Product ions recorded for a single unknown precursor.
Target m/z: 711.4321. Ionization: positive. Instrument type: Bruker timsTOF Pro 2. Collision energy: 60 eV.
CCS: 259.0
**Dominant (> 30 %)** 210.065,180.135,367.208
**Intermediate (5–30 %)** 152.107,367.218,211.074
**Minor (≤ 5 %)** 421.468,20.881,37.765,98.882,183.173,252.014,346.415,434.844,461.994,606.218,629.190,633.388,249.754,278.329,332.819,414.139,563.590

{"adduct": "[2M+Na]+", "formula": "C19H28N4O2", "name": "2-(hydroxymethyl)-N-(2-{imidazo[1,2-a]pyridin-2-yl}ethyl)-2-(2-methylpropyl)pyrrolidine-1-carboxamide", "smiles": "CC(C)CC1(CO)CCCN1C(=O)NCCc1cn2ccccc2n1"}
